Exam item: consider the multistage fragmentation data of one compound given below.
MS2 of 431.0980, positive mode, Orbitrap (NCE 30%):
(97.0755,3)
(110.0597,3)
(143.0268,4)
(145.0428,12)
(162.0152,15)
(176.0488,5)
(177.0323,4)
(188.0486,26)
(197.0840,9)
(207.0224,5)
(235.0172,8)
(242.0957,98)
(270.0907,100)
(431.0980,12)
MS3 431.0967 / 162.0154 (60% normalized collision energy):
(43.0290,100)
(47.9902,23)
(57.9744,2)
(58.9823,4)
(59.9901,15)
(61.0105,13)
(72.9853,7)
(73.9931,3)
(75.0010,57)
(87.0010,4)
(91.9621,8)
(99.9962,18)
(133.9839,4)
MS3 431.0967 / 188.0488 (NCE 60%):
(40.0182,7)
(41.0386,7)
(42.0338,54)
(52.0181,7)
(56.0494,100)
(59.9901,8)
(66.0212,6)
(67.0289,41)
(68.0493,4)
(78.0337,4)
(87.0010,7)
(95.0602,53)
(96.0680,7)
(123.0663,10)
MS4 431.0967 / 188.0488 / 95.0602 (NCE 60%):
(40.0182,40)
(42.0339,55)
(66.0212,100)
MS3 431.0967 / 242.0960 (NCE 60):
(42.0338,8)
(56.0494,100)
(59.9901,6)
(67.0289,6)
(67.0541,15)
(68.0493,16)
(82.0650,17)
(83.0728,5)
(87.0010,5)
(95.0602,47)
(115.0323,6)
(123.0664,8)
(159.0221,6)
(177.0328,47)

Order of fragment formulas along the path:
C15H23N6O3S3+, minus C11H15N3O3S gives C4H8N3S2+
C15H23N6O3S3+, minus C9H13N3OS2 gives C6H10N3O2S+, minus CH3NO2S gives C5H7N2+
C15H23N6O3S3+, minus C5H7N3OS2 gives C10H16N3O2S+
Adduct	[M+H]+
Formula	C15H22N6O3S3
Name	1-[(1-ETHYL-1H-IMIDAZOL-4-YL)SULFONYL]-N-[5-(ETHYLSULFANYL)-1,3,4-THIADIAZOL-2-YL]PIPERIDINE-4-CARBOXAMIDE
Smiles	CCSc1nnc(NC(=O)C2CCN(S(=O)(=O)c3cn(CC)cn3)CC2)s1
